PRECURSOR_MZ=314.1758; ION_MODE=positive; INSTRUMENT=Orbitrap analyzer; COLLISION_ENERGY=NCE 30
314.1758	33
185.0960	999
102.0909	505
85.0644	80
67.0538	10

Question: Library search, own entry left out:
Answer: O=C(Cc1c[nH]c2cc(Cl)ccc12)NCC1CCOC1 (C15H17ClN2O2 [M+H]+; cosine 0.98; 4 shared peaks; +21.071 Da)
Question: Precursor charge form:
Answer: [M+H]+
Question: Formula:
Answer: C19H23NO3
Question: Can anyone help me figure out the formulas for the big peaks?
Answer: 185.0960 C13H13O+, 102.0909 C5H12NO+, 85.0644 C5H9O+
Question: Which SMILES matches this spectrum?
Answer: COc1ccc2cc(C(C)C(=O)NCC3CCCO3)ccc2c1
